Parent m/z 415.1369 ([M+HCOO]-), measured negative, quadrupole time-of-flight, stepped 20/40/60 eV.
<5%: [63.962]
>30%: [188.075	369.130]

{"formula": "C17H26N2O3S2", "neutral_losses": "CH2O2 (formic acid from the adduct) to 369.130", "smiles": "C(NC(=O)N1CCC2(CCC2)S(=O)(=O)CC1)C(C)(C)c1cccs1", "name": "N-[2-methyl-2-(thiophen-2-yl)propyl]-5,5-dioxo-5lambda6-thia-8-azaspiro[3.6]decane-8-carboxamide"}
